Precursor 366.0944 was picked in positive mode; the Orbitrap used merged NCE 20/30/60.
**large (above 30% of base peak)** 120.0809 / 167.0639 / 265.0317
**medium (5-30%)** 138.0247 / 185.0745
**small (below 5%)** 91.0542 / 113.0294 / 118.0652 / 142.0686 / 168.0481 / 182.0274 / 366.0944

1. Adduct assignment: [M+H]+
2. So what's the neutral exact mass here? 365.0868
3. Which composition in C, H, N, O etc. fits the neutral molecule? C16H19N3O3S2
4. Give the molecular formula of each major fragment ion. 185.0745 C8H13N2OS+; 167.0639 C8H11N2S+; 142.0686 C7H12NS+; 138.0247 C6H6N2S+; 120.0809 C8H10N+; 118.0652 C8H8N+; 113.0294 C5H7NS+
5. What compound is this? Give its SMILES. CCCc1nc(C)c(C(=O)NS(=O)(=O)N2CCc3ccccc32)s1
